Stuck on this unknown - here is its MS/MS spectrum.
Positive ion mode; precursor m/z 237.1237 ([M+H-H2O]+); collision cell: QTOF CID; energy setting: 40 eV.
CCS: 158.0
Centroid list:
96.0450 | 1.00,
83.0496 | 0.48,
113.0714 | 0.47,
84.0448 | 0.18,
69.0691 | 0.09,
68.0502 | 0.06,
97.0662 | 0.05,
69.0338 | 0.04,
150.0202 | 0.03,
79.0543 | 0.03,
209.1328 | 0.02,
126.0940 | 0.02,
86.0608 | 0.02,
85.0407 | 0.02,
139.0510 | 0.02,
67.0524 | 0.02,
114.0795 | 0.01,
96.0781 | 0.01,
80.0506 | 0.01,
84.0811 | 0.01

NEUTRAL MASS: 254.1267
PRECURSOR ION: C12H17N2O3+
FRAGMENTS: 113.0714 C5H9N2O+, 97.0662 C6H9O+, 96.0450 C5H6NO+, 84.0448 C4H6NO+, 83.0496 C5H7O+, 69.0691 C5H9+, 69.0338 C4H5O+, 68.0502 C4H6N+
FORMULA: C12H18N2O4
RDBE: 5
GROUPS: carboxylic acid, amide
SMILES: Cc1conc1CNC(=O)CC(C)(C)CC(=O)O
NAME: 3,3-dimethyl-4-{[(4-methyl-1,2-oxazol-3-yl)methyl]carbamoyl}butanoic acid
